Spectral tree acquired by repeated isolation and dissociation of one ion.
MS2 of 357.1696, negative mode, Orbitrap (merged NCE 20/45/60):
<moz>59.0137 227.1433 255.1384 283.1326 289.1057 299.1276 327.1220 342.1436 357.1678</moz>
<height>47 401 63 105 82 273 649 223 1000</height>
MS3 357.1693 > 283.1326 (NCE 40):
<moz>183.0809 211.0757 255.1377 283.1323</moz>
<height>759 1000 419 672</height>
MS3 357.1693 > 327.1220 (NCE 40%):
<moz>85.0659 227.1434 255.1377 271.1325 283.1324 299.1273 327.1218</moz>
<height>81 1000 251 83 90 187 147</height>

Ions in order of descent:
C21H25O5- -(C3H6O2)-> C18H19O3-
C21H25O5- -(C2H6)-> C19H19O5-
Adduct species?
[M-H]-
Give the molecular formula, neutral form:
C21H26O5
Into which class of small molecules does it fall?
Diarylheptanoids / Cyclic diarylheptanoids
Compound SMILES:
COc1c2cc(c(O)c1OC)-c1cc(ccc1O)CCC(O)CCCC2
